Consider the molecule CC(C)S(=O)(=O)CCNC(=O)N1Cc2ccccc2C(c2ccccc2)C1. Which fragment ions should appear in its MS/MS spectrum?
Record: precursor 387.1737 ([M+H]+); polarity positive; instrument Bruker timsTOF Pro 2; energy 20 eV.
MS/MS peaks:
Ion m/z|rel_int
387.175|100
193.102|78
236.108|72
210.129|27
